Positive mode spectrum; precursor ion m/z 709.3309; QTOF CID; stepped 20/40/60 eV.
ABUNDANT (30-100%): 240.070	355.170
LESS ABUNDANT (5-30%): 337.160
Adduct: [2M+H]+
Neutral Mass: 354.1613
Formula: C17H26N2O4S
Fragments: 240.070 C11H14NO3S+
Groups: amide, alcohol, sulfonamide, benzene ring
Smiles: Cc1cc(C(=O)N(C)C2CCCC2O)cc(S(=O)(=O)N(C)C)c1C
